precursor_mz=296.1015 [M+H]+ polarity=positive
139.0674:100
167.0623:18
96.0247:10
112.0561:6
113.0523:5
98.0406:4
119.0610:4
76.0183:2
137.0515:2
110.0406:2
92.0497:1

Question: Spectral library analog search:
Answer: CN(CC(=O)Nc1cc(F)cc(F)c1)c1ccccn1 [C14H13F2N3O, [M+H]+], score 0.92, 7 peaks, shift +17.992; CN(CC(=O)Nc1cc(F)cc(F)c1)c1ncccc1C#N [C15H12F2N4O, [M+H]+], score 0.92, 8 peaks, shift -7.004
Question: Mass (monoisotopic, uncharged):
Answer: 295.0932
Question: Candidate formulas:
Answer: C11H22ClN3S2 (-0.5 ppm), C9H18FN5OS2 (+1.8 ppm), C14H12F3N3O (+3.3 ppm), C8H15ClFN7O2 (-5.9 ppm), C17H11F2N3 (+7.2 ppm); 35 CHNOPSFCl formulas within 10 ppm
Question: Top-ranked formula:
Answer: C14H12F3N3O
Question: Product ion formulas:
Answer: 167.0623 C8H8FN2O+; 112.0561 C6H7FN+; 98.0406 C5H5FN+; 96.0247 C5H3FN+
Question: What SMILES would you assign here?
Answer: N(C)(CC(=O)Nc1cc(F)cc(F)c1)c1ncccc1F
Question: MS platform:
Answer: Bruker timsTOF Pro 2
Question: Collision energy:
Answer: 20/40/60 eV combined
Question: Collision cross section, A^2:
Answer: 165.2
